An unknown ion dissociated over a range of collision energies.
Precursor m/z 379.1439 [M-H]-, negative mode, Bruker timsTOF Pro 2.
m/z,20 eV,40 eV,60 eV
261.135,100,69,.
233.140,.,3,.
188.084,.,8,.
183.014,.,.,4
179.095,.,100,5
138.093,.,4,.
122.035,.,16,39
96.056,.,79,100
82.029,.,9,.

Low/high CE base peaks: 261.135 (C13H17N4O2-) / 96.056 (C4H6N3-).
Question: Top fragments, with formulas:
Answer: 261.135 C13H17N4O2-; 179.095 C8H11N4O-; 122.035 C5H4N3O-; 96.056 C4H6N3-
Question: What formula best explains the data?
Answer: C17H24N4O4S
Question: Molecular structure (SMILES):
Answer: CCN(CC(=O)Nc1cc(C)nn1C1CCS(=O)(=O)C1)Cc1ccoc1
Question: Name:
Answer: N-[1-(1,1-dioxo-1lambda6-thiolan-3-yl)-3-methyl-1H-pyrazol-5-yl]-2-{ethyl[(furan-3-yl)methyl]amino}acetamide
